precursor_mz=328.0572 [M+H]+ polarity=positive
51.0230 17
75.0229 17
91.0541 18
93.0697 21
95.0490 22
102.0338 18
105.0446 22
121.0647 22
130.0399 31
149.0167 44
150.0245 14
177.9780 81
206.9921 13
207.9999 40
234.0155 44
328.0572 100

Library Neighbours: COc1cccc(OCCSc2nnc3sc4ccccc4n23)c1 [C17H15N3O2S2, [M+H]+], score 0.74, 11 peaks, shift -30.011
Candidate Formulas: C16H13N3OS2 (-0.2 ppm), C10H10ClF4N5O (-3.3 ppm), C10H11Cl2N9 (-4.7 ppm); 41 CHNOPSFCl formulas within 5 ppm
Formula: C16H13N3OS2
Smiles: c1ccc(OCCSc2nnc3sc4ccccc4n23)cc1
Instrument: Orbitrap ID-X, MSn scans merged into one pseudo-MS2
Collision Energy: stepped or merged NCE 20/40/45/60
